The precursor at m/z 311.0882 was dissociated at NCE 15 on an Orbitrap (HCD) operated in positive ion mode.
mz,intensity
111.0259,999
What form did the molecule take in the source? [M+H]+
Neutral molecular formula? C14H18N2O2S2
Give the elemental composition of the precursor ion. C14H19N2O2S2+
Major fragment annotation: 111.0259 C6H7S+
Which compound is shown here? 4-(2-{[(3-methyl-2-thienyl)methyl]amino}ethyl)benzenesulfonamide
Structure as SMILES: Cc1ccsc1CNCCc1ccc(S(N)(=O)=O)cc1
